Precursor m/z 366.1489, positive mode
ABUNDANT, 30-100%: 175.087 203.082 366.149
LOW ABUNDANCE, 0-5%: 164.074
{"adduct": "[M+H]+", "formula": "C17H23N3O4S", "groups": "amide, sulfone, benzene ring, piperidine, imidazole", "smiles": "CCn1c(=O)n(CC(=O)N2CCCC(S(C)(=O)=O)C2)c2ccccc21", "instrument": "Bruker timsTOF Pro 2", "collision_energy": "20 eV", "ccs": "179.2"}
